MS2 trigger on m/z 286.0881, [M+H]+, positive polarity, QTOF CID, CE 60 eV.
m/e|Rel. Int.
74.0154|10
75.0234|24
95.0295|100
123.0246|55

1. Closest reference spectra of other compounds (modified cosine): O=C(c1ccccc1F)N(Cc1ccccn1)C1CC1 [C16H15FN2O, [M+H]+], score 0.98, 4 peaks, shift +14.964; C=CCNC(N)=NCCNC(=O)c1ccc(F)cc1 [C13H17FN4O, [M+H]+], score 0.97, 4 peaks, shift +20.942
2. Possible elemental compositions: C10H20ClNO4S (+2.3 ppm), C16H12FNO3 (+2.5 ppm), C8H16FN3O5S (+4.7 ppm), C11H18F3NS2 (-8.6 ppm); 34 CHNOPSFCl formulas within 10 ppm
3. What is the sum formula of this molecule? C16H12FNO3
4. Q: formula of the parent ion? C16H13FNO3+
5. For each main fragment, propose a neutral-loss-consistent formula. 123.0246 C7H4FO+; 95.0295 C6H4F+; 75.0234 C6H3+; 74.0154 C6H2+
6. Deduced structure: O=C(O)c1ccc2c(c1)CCN2C(=O)c1ccccc1F
